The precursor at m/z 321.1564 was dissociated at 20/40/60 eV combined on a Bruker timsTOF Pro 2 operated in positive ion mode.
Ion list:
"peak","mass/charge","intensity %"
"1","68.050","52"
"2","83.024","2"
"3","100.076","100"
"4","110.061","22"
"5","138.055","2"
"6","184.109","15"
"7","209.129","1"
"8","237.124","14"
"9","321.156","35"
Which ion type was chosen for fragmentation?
[M+H]+
Give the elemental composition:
C15H20N4O4
Translate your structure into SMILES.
COC1CC(c2nc(C)no2)N(C(=O)Cc2c(C)noc2C)C1
